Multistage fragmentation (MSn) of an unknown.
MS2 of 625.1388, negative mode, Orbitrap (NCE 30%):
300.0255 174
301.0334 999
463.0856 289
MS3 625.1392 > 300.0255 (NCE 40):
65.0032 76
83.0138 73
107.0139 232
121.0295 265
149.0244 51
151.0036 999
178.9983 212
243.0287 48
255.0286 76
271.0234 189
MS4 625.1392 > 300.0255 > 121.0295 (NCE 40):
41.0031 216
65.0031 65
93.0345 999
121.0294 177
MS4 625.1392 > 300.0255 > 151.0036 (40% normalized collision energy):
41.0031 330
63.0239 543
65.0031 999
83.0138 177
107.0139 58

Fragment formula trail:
C27H29O17- -(C12H21O10)-> C15H8O7- -(C8H3O5)-> C7H5O2-
{"adduct": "[M-H]-", "formula": "C27H30O17", "np_class": "Shikimates and Phenylpropanoids / Flavonoids", "name": "Quercetin 3,4'-diglucoside", "smiles": "O=c1c(OC2OC(CO)C(O)C(O)C2O)c(-c2ccc(OC3OC(CO)C(O)C(O)C3O)c(O)c2)oc2cc(O)cc(O)c12", "main_genus": "Allium"}
